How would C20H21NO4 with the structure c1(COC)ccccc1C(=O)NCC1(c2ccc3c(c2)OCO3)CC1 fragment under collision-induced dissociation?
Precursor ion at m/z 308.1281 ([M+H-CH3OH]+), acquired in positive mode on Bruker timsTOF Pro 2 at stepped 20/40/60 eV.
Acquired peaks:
big peaks, > 30 %: m/z 89.0388 [C7H5+], 134.0599 [C8H8NO+], 147.0444 [C9H7O2+], 175.0755 [C11H11O2+], 308.1278 [C19H18NO3+]
mid-size peaks, 5–30 %: m/z 91.0550 [C7H7+], 115.0548 [C9H7+], 116.0499 [C8H6N+], 117.0337 [C8H5O+], 117.0705 [C9H9+], 135.0440 [C8H7O2+], 145.0645 [C10H9O+]
small peaks, ≤ 5 %: m/z 88.0759, 127.0558 [C10H7+]
